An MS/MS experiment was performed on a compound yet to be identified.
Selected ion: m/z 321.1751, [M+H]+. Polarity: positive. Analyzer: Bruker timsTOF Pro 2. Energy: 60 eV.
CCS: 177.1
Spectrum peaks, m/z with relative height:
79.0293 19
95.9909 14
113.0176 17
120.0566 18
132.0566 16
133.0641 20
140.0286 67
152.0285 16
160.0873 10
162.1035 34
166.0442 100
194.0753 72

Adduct [M+H]+ -> M = 321.1751 - 1.0073 = 320.1678 Da
Exam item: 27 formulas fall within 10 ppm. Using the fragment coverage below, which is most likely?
C16H24N4OS +2.3 ppm, 100%
C14H29N2O2PS -2.8 ppm, 95%
C9H21FN10S +7.1 ppm, 94%
Fragment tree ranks C16H24N4OS first (+2.3 ppm, RDBE 7).
The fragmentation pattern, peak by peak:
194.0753 C9H12N3S+, loss of C7H13NO
166.0442 C7H8N3S+, loss of C9H17NO
162.1035 C9H12N3+, loss of C7H13NOS
152.0285 C6H6N3S+, loss of C10H19NO
140.0286 C5H6N3S+, loss of C11H19NO
133.0641 C9H9O+, loss of C7H16N4S
120.0566 C6H6N3+, loss of C10H19NOS
113.0176 C4H5N2S+, loss of C12H20N2O
79.0293 C4H3N2+, loss of C12H22N2OS
Matched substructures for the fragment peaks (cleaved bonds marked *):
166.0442 *N(*)c1ccc(SC(C)C)nn1
162.1035 *c1ccc(N2CCCC(*)C2)nn1
113.0176 *Sc1ccc(*)nn1
79.0293 *c1ccc(*)nn1
Candidate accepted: CC(C)Sc1ccc(N2CCCC(N3CCCC3=O)C2)nn1, C16H24N4OS.
